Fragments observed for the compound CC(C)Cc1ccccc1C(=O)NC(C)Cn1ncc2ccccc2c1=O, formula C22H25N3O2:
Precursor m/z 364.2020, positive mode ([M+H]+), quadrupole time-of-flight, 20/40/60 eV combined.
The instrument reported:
peak_list:
  364.203: 18  # C22H26N3O2+
  187.087: 12  # C11H11N2O+
  161.097: 50  # C11H13O+
  143.086: 100  # C11H11+
  128.063: 56  # C10H8+
  127.055: 10  # C10H7+
  115.055: 4  # C9H7+
  91.055: 4  # C7H7+
CCS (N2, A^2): 190.0
